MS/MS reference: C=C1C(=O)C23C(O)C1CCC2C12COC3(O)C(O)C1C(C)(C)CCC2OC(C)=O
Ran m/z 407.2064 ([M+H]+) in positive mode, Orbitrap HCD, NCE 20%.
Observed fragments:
- intense [> 30 %]: 281.154 [C19H21O2+] 283.169 [C19H23O2+] 299.164 [C19H23O3+] 311.164 [C20H23O3+] 329.175 [C20H25O4+]
- moderate [5–30 %]: 265.159 343.190 [C21H27O4+] 389.195 [C22H29O6+]
